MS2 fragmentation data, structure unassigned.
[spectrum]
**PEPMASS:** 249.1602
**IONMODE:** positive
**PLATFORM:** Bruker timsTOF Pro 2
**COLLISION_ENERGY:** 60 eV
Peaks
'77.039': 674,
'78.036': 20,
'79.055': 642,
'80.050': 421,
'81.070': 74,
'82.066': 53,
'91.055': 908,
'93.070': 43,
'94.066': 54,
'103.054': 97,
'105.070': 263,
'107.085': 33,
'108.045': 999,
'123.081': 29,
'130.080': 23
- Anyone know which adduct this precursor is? [M+H]+
- Monoisotopic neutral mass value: 248.1525
- Give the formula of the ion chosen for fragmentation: C14H21N2O2+
- Determine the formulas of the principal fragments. 108.045 C6H6NO+, 91.055 C7H7+, 80.050 C5H6N+, 79.055 C6H7+, 77.039 C6H5+
- Which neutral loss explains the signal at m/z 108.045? C8H15NO
- Identify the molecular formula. C14H20N2O2
- What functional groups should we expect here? amide, alcohol, piperidine
- Can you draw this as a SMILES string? Cn1cccc1C(=O)N1CC2CCC1C(CO)C2
